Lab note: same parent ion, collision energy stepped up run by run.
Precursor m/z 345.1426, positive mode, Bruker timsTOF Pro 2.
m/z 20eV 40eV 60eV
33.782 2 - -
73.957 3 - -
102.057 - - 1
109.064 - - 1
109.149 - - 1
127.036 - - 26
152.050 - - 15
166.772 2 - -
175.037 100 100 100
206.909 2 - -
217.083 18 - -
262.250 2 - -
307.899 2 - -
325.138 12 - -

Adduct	[M+H]+
Fragments	325.138 C16H19F2N2O3+, 217.083 C11H12F3O+, 175.037 C8H6F3O+
Formula	C16H19F3N2O3
Smiles	CC(C)Oc1ccc(CNC(=O)C2CCC(=O)N2)c(C(F)(F)F)c1
